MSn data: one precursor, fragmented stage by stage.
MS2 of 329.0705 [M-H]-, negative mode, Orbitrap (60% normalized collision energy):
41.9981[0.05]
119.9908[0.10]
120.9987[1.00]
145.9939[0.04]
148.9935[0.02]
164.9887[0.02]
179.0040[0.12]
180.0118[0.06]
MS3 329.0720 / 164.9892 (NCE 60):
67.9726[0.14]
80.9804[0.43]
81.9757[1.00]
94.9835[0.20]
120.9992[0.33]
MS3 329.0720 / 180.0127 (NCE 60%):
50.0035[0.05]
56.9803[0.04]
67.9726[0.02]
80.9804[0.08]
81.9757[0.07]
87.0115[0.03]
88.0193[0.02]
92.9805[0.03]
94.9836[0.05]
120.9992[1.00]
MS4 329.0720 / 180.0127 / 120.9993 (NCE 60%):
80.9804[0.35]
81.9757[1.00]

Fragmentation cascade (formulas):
C15H13N4O3S-, minus C8H10N3O gives C7H3NO2S-
C15H13N4O3S-, minus C7H7N3O gives C8H6NO2S-, minus C2H3O2 gives C6H3NS-
Q: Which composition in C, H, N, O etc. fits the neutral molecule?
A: C15H14N4O3S
Q: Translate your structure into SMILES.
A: c12cc(C(=O)N3Cc4cnn(C)c4C3)[nH]c1cc(C(=O)OC)s2
